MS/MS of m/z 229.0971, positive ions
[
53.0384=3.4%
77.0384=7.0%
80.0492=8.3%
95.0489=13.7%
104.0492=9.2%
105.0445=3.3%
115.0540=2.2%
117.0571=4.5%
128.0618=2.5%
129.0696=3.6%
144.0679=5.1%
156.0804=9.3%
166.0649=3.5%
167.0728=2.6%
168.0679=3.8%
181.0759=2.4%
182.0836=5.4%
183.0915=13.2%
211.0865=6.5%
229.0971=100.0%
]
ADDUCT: [M+H]+
FORMULA: C13H12N2O2
NEUTRAL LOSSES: CH2O2 (formic acid (or H2O + CO)) to 183.0915
SMILES: O=C(O)C1CC1c1cnn(-c2ccccc2)c1
INSTRUMENT: Orbitrap ID-X
COLLISION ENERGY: NCE 20/45/60 merged
